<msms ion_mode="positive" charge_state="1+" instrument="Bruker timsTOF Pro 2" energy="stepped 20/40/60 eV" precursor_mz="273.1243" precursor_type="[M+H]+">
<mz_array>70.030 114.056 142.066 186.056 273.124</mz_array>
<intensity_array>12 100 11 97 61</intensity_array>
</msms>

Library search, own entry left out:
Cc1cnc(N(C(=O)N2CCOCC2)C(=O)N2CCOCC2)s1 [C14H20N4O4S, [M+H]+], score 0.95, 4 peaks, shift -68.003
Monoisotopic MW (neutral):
272.1161
What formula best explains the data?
C15H16N2O3
Formula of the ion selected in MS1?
C15H17N2O3+
Annotate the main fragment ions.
186.056 C11H8NO2+, 114.056 C5H8NO2+, 70.030 C3H4NO+
SMILES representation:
Cc1ccc2cccc(OC(=O)N3CCOCC3)c2n1
